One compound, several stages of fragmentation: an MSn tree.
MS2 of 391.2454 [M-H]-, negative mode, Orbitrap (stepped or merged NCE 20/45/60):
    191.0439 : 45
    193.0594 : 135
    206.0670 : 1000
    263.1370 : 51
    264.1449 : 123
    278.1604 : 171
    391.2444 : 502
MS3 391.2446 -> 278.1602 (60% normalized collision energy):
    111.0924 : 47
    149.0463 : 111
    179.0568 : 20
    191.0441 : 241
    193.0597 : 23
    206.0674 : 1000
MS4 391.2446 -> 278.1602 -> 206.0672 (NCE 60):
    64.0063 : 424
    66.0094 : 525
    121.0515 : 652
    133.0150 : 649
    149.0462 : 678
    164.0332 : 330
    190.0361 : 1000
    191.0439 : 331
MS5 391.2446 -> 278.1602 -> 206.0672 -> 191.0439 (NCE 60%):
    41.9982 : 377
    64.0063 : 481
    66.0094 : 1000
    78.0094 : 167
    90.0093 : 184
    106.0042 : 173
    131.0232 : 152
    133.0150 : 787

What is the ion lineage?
C19H31N6O3- -(C6H11NO)-> C13H20N5O2- -(C5H12)-> C8H8N5O2- -(CH3)-> C7H5N5O2-
What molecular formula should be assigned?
C19H32N6O3
Can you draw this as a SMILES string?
CC(C)CCNC(=O)Cn1c(NCCC(C)C)nc2c1c(=O)n(C)c(=O)n2C
